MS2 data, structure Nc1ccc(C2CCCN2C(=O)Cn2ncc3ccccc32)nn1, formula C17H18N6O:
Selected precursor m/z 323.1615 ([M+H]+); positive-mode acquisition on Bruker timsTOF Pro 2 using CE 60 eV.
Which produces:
77.0392 165 C6H5+
80.0501 49 C5H6N+
94.0657 68 C6H8N+
96.0562 75 C4H6N3+
103.0549 97
104.0505 205 C7H6N+
106.0527 76 C6H6N2+
119.0607 33 C7H7N2+
121.0768 73 C7H9N2+
129.0454 35 C8H5N2+
131.0612 534 C8H7N2+
133.0643 999
136.0880 42 C7H10N3+
146.0723 232 C8H8N3+
148.0880 368 C8H10N3+
149.0859 83
CCS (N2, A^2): 174.4
